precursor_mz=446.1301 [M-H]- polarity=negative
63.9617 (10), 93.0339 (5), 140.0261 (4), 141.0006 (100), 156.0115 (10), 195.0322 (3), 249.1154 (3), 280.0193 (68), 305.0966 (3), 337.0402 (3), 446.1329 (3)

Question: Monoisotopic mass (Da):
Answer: 447.1383
Question: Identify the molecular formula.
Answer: C22H26ClN3O3S
Question: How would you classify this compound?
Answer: Sulfanilides
Question: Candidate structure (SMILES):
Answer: Cc1cc(Cl)ccc1N(CC(=O)NN=C1CCCCCC1)S(=O)(=O)c1ccccc1
Question: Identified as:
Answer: N-(4-chloro-2-methylphenyl)-N-[2-(2-cycloheptylidenehydrazino)-2-oxoethyl]benzenesulfonamide
Question: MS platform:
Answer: Orbitrap ID-X
Question: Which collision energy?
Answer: stepped or merged NCE 20/30/60
